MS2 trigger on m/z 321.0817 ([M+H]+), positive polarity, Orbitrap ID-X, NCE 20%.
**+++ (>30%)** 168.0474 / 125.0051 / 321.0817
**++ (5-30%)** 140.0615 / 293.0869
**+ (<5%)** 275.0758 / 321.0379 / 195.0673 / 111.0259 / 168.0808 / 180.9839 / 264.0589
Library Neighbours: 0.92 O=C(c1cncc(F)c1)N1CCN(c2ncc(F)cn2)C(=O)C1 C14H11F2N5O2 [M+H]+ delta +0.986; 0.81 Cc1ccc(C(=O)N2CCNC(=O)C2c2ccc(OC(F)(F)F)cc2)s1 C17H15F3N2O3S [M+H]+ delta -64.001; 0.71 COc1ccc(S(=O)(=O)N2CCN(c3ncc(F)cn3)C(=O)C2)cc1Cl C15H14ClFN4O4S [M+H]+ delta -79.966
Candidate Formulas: C14H13FN4O2S (+0.3 ppm), C9H17FO11 (-3.3 ppm), C9H8F4N8O (-4.0 ppm); 36 CHNOPSFCl formulas within 5 ppm
Formula: C14H13FN4O2S
Precursor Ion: C14H14FN4O2S+
Rdbe: 10
Groups: amide, lactam, piperazine, thiophene, pyrimidine, aryl fluoride
Smiles: Cc1csc(C(=O)N2CCN(c3ncc(F)cn3)C(=O)C2)c1
